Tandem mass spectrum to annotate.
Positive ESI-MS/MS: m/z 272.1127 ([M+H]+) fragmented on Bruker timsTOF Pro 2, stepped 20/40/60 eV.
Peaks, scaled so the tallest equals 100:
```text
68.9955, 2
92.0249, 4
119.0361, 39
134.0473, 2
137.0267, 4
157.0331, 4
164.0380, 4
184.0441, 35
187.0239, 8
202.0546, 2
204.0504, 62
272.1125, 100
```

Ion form [M+H]+; neutral M computed as 272.1127 - 1.0073 = 271.1054.
20 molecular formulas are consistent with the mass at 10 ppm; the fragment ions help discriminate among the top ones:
C10H17ClF3N3 -3.3 ppm, 92%
C11H12F3N5 +3.5 ppm, 99%
C13H18FNO2S +4.4 ppm, 92%
C10H16F3NO4 +8.4 ppm, 97%
C16H17NOS +8.6 ppm, 71%
Selected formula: C11H12F3N5 (error +3.5 ppm, RDBE 7).
Fragment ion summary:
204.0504 C6H5F3N5+, loss of C5H8
187.0239 C6H2F3N4+, loss of C5H11N
184.0441 C6H4F2N5+, loss of C5H9F
164.0380 C6H3FN5+, loss of C5H10F2
119.0361 C5H3N4+, loss of C6H10F3N
Which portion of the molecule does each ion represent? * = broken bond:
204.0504 *Nc1nc(C(F)(F)F)nc2[nH]cnc12
187.0239 *c1nc(C(F)(F)F)nc2[nH]cnc12
119.0361 *c1nc(*)c2nc[nH]c2n1
Compound: c12nc[nH]c1nc(C(F)(F)F)nc2NC1CCCC1; Formula: C11H12F3N5
